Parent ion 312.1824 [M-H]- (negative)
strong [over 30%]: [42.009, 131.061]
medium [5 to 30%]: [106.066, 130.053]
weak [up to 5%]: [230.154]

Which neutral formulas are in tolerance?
C17H23N5O (-1.9 ppm), C9H25ClFN9 (-2.8 ppm), C14H29F2NO2S (+3.1 ppm); 8 CHNOPSFCl formulas within 5 ppm
What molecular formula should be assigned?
C17H23N5O
What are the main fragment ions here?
106.066 C7H8N-
Proposed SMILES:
Cc1ccc(-n2nnnc2CNC(=O)CCC2CCCC2)cc1
Instrument:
Orbitrap ID-X
Which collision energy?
NCE 60
